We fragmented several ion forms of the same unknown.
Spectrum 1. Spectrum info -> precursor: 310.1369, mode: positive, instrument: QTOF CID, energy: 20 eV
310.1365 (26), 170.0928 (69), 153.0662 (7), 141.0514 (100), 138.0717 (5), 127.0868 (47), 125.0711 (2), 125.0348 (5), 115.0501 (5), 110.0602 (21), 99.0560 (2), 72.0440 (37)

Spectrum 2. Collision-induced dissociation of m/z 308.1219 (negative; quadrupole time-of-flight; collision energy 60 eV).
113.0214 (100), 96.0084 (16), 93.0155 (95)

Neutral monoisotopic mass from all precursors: 309.1296 from 310.1369 as [M+H]+; 309.1292 from 308.1219 as [M-H]-.
Q: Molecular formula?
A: C15H17F2N3O2
Q: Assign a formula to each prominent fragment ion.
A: from the [M+H]+ precursor, 170.0928 C7H12N3O2+, 141.0514 C8H7F2+, 127.0868 C6H11N2O+, 110.0602 C6H8NO+, 72.0440 C3H6NO+
Q: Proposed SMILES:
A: CCc1cc(CNC(=O)NC(C)c2ccc(F)c(F)c2)on1
